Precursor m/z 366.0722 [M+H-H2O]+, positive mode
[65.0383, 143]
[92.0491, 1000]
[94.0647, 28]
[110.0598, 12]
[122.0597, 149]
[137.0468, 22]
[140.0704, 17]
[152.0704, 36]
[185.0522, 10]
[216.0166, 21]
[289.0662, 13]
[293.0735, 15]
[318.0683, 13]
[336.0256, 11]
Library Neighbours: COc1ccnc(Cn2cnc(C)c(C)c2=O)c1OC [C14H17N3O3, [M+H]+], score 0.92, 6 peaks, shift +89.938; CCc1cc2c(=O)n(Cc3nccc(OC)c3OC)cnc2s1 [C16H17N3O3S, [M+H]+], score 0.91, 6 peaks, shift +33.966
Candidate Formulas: C18H13N3O7 (+0.4 ppm), C10H23ClFN3O5S2 (+0.8 ppm), C16H15F2N3O4S (+0.9 ppm); 79 CHNOPSFCl formulas within 5 ppm
Formula: C16H15F2N3O4S
Name: pantoprazole
Smiles: COc1ccnc(C[S+]([O-])c2nc3ccc(OC(F)F)cc3[nH]2)c1OC
Instrument: Orbitrap ID-X
Collision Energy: NCE 60
